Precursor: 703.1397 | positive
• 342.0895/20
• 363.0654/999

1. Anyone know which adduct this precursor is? [2M+Na]+
2. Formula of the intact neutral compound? C14H17ClN4O2S
3. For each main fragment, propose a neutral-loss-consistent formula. 363.0654 C14H17ClN4NaO2S+
4. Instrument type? Bruker timsTOF Pro 2
5. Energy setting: stepped 20/40/60 eV
6. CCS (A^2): 255.1
